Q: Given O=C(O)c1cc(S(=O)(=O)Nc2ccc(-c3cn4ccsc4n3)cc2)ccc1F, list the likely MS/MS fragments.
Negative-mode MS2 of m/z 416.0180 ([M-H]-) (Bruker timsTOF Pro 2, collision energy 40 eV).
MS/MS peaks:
158.992 100 C6H4FO2S-
95.031 26 C6H4F-
214.044 18 C11H8N3S-
